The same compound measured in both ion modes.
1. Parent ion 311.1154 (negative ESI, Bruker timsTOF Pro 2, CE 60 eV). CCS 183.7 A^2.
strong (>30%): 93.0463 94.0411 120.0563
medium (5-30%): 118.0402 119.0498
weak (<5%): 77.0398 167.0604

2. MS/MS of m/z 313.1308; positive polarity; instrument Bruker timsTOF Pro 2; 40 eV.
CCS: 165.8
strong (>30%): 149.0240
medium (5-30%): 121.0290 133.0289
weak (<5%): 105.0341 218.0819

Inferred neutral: 312.1227 from 311.1154 as [M-H]-, 312.1235 from 313.1308 as [M+H]+
FORMULA	C16H16N4O3
FRAGMENTS	from the [M-H]- precursor, 120.0563 C6H6N3-; 118.0402 C6H4N3-; 94.0411 C4H4N3-; 93.0463 C5H5N2-
NAME	3-[4-(pyrazin-2-yl)piperazine-1-carbonyl]benzoic acid
SMILES	O=C(O)c1cccc(C(=O)N2CCN(c3cnccn3)CC2)c1
